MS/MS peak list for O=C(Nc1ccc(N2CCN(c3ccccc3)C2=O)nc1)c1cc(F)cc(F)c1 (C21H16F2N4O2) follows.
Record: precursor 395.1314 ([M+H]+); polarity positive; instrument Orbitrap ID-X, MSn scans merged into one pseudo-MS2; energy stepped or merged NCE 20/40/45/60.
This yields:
Dominant, 30-100% at m/z 395.131 [C21H17F2N4O2+] 276.094 [C14H12F2N3O+].
Intermediate, 5-30% at m/z 135.079 [C7H9N3+] 141.014 [C7H3F2O+] 118.065 [C8H8N+] 120.080 [C8H10N+] 108.068 [C6H8N2+] 137.070 91.054 [C7H7+] 250.078 [C12H10F2N3O+].
Minor, 0-5% at m/z 77.038 [C6H5+] 136.087 [C7H10N3+] 65.038 134.071 [C7H8N3+] 178.046 141.026 112.039 95.049 51.023 233.052 [C12H7F2N2O+].
